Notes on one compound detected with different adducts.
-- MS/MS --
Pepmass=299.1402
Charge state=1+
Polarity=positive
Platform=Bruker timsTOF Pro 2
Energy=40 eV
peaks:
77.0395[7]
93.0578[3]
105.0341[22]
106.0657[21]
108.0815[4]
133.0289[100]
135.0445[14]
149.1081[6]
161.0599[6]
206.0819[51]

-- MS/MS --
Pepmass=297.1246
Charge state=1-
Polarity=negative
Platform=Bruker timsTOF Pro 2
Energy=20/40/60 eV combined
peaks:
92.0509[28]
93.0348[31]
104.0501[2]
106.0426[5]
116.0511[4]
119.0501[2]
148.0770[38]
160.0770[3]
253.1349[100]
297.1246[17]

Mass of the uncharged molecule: 298.1329 from 299.1402 as [M+H]+; 298.1319 from 297.1246 as [M-H]-.
{"formula": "C17H18N2O3", "fragments": "from the [M-H]- precursor, 253.1349 C16H17N2O-; 148.0770 C9H10NO-; 106.0426 C7H6O-; 93.0348 C6H5O-; 92.0509 C6H6N-", "smiles": "O=C(O)c1cccc2c1OCCN(CCc1cccnc1)C2", "name": "4-[2-(pyridin-3-yl)ethyl]-2,3,4,5-tetrahydro-1,4-benzoxazepine-9-carboxylic acid"}
